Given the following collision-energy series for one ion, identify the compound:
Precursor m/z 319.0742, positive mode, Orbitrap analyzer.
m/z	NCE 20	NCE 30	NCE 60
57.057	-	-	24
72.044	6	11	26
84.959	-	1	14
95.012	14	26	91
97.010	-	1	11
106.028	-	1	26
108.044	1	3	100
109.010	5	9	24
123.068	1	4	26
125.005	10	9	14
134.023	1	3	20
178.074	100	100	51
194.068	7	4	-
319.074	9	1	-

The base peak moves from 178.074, C9H10N2O2+, at the lowest energy to 108.044, C6H6NO+, at the highest.
{"adduct": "[M+H]+", "formula": "C15H14N2O4S", "smiles": "c1cccc(S(=O)(=O)c2nc(-c3ccco3)oc2N(C)C)c1"}
